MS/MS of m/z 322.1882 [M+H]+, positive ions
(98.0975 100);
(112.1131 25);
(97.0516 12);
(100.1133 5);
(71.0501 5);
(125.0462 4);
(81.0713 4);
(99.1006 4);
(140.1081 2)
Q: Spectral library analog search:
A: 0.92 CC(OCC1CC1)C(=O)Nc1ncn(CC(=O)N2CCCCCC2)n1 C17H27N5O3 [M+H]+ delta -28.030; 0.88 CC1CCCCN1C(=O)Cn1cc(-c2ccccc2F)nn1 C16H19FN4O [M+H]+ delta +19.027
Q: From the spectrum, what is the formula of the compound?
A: C15H23N5O3
Q: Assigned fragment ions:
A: 112.1131 C7H14N+; 98.0975 C6H12N+; 97.0516 C3H5N4+
Q: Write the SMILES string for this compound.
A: n1c(NC(=O)C2CCCO2)ncn1CC(=O)N1CCCCCC1
Q: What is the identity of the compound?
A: N-{1-[2-(azepan-1-yl)-2-oxoethyl]-1H-1,2,4-triazol-3-yl}oxolane-2-carboxamide
Q: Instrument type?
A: Bruker timsTOF Pro 2
Q: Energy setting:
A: 60 eV
Q: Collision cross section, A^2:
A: 182.5
